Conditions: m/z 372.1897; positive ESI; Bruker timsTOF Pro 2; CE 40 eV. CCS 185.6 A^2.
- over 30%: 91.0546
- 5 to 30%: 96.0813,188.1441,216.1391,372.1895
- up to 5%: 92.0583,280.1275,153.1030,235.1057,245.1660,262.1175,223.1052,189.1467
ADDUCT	[M+H]+
NEUTRAL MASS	371.1821
FRAGMENTS	280.1275 C11H17F3N3O2+, 96.0813 C6H10N+, 91.0546 C7H7+
FORMULA	C18H24F3N3O2
GROUPS	amide; tertiary amine; benzene ring; piperidine; trifluoromethyl
NAME	2-[(1-benzyl-4-methylpiperidin-4-yl)formamido]-N-(2,2,2-trifluoroethyl)acetamide
SMILES	CC1(C(=O)NCC(=O)NCC(F)(F)F)CCN(Cc2ccccc2)CC1
